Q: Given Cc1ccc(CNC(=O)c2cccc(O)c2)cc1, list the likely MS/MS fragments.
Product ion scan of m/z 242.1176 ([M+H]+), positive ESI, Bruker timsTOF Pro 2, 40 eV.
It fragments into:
Product m/z | int | ion
77.0386 | 12 | C6H5+
79.0542 | 16 | C6H7+
93.0338 | 3 | C6H5O+
103.0544 | 12 | C8H7+
105.0702 | 100 | C8H9+
121.0288 | 5 | C7H5O2+
